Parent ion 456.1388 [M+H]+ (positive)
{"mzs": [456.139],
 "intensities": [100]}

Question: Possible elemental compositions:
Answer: C23H22FN3O4S (0.0 ppm), C19H21N9OS2 (+1.0 ppm), C13H31FN3O7PS2 (-2.2 ppm), C24H18FN7S (-2.9 ppm); 139 CHNOPSFCl formulas within 5 ppm
Question: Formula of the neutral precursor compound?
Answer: C23H22FN3O4S
Question: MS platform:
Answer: Orbitrap ID-X
Question: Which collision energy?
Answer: NCE 20%
